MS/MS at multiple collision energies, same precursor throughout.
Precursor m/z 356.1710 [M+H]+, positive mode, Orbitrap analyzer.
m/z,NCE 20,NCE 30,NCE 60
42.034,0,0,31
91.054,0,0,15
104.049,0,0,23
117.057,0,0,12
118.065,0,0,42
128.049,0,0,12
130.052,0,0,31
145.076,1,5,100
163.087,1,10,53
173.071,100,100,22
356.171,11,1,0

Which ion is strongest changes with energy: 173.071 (C10H9N2O+) at the low end, 145.076 (C9H9N2+) at the high end.
Q: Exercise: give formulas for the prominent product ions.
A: 173.071 C10H9N2O+, 163.087 C9H11N2O+, 145.076 C9H9N2+, 130.052 C8H6N2+, 128.049 C9H6N+, 118.065 C8H8N+, 117.057 C8H7N+, 104.049 C7H6N+
Q: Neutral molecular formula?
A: C18H21N5O3
Q: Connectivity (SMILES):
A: CN1C(=O)NC2(CCN(C(=O)c3cc(C#N)cc(N(C)C)c3)CC2)C1=O
